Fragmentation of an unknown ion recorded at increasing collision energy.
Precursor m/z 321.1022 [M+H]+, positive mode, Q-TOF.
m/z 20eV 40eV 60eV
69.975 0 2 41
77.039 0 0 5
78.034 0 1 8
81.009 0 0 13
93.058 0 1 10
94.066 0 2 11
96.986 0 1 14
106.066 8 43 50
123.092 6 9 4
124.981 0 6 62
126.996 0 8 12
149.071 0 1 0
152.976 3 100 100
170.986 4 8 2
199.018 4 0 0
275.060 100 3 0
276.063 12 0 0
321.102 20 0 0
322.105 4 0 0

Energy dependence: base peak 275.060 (C12H11N4O2S+) at low CE -> 152.976 (C5HN2O2S+) at high CE.
1. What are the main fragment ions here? 275.060 C12H11N4O2S+; 152.976 C5HN2O2S+; 126.996 C4H3N2OS+; 124.981 C4HN2OS+; 106.066 C7H8N+; 96.986 C3HN2S+; 94.066 C6H8N+; 93.058 C6H7N+
2. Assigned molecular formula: C14H16N4O3S
3. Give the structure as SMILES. CCOC(=O)Nc1scnc1C(=O)NCCc1cccnc1
